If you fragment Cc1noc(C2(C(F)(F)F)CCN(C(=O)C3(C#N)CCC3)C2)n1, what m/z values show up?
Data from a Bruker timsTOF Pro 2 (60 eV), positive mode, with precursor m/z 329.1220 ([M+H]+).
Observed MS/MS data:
MZ:80.013, relInt:135, ann:C4H2NO+
MZ:80.050, relInt:855, ann:C5H6N+
MZ:81.045, relInt:116, ann:C4H5N2+
MZ:83.024, relInt:294, ann:C3H3N2O+
MZ:89.020, relInt:1000, ann:C4H3F2+
MZ:98.042, relInt:121
MZ:100.019, relInt:132
MZ:104.032, relInt:220
MZ:109.027, relInt:662
MZ:116.031, relInt:336
MZ:117.014, relInt:101
MZ:118.047, relInt:215
MZ:122.043, relInt:101
MZ:125.051, relInt:183
MZ:136.037, relInt:355
MZ:137.021, relInt:546
CCS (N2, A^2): 162.5
